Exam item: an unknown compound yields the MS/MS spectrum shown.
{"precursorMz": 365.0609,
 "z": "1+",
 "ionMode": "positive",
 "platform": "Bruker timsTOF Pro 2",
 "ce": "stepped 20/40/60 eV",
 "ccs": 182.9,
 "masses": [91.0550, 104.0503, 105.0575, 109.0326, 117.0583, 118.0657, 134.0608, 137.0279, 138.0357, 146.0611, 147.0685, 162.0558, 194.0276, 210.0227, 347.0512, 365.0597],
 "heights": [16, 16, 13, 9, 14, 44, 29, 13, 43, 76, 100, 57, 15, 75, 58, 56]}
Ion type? [M+H]+
Formula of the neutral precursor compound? C16H13FN2O5S
In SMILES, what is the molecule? O=C1CCc2cc(S(=O)(=O)Nc3cc(C(=O)O)ccc3F)ccc2N1
